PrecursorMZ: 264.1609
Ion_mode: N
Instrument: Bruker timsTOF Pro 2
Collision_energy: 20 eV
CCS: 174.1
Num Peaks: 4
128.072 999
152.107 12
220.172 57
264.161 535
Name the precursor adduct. [M-H]-. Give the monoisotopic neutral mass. 265.1678. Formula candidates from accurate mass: C15H23NO3 (+1.4 ppm), C10H24ClN5O (+4.7 ppm), C9H24N5O2P (+5.3 ppm), C8H20FN7O2 (+7.3 ppm), C13H20FN5 (-7.9 ppm); 8 CHNOPSFCl formulas within 10 ppm. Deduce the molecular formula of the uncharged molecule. C15H23NO3. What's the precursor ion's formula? C15H22NO3-. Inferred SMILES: CC1CCC(=CC(=O)N2CCC(C)(C(=O)O)C2)CC1.
